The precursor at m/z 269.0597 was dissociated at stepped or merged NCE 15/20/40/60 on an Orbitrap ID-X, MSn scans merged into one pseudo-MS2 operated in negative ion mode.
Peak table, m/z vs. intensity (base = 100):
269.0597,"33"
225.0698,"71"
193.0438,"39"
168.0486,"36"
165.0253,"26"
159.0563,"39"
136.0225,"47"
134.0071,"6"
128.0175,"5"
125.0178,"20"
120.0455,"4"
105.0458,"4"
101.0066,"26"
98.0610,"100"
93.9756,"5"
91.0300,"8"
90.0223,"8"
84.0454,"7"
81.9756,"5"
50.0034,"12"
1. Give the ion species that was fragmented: [M-H]-
2. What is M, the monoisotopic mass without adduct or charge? 270.0674
3. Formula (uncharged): C11H14N2O4S
4. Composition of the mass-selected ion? C11H13N2O4S-
5. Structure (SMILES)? COc1nscc1CN(C)C(=O)C1(C(=O)O)CC1
